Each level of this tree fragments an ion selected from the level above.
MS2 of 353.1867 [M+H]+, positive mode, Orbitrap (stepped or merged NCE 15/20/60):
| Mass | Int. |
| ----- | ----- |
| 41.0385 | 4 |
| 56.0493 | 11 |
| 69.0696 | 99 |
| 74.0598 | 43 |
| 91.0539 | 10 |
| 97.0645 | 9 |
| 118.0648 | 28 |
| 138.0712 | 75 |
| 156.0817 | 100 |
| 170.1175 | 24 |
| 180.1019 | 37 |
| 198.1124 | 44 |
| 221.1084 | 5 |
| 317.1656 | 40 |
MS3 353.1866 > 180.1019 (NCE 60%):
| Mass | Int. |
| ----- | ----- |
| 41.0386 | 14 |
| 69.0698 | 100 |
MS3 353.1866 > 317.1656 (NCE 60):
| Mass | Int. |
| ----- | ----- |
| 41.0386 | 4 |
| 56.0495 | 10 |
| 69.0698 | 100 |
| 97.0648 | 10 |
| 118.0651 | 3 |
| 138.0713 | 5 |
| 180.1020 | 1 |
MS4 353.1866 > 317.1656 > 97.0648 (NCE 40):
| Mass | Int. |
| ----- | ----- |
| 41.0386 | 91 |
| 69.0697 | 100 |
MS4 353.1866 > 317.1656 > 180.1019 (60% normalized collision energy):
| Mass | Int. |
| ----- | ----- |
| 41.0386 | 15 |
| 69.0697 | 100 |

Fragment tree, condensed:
C18H26FN2O4+ -(C8H12FNO2)-> C10H14NO2+
C18H26FN2O4+ -(H4O2)-> C18H22FN2O2+ -(C12H13FN2O)-> C6H9O+
C18H26FN2O4+ -(H4O2)-> C18H22FN2O2+ -(C8H8FN)-> C10H14NO2+
Formula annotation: C18H25FN2O4. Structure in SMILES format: O=C(NC(C(=O)NCC(O)c1ccccc1F)C(C)O)C1CCCC1.
